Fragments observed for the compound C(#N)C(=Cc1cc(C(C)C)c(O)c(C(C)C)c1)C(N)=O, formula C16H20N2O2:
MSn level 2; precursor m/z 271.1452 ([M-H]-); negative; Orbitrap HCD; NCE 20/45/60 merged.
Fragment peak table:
#  Product m/z  Relative  assignment
1  271.144  100  C16H19N2O2-
2  228.139  32  C15H18NO-
3  65.998  23  C3NO-
4  177.128  9  C12H17O-
5  255.113  8  C15H15N2O2-
6  204.139  4  C13H18NO-
7  212.108  3  C14H14NO-
8  41.998  3  CNO-
